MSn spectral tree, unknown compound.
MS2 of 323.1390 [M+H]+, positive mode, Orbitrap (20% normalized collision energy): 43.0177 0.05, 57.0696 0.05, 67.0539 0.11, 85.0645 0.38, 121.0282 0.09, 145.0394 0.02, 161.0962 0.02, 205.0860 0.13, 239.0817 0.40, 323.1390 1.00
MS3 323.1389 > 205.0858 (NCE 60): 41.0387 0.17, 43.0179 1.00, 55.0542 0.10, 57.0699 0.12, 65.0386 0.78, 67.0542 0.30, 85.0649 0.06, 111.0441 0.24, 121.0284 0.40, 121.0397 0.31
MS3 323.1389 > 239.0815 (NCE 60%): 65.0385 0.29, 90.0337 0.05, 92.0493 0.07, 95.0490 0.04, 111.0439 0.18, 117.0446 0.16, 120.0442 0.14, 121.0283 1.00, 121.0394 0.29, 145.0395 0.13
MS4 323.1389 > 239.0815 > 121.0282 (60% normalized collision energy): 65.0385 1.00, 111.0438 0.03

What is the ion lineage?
C19H19N2O3+ -(C7H6N2)-> C12H13O3+
C19H19N2O3+ -(C5H8O)-> C14H11N2O2+ -(C7H6N2)-> C7H5O2+
1. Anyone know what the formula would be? C19H18N2O3
2. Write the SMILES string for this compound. N#Cc1ccccc1NC(=O)c1ccc(OCC2CCCO2)cc1
3. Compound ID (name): N-(2-cyanophenyl)-4-(tetrahydro-2-furanylmethoxy)benzamide
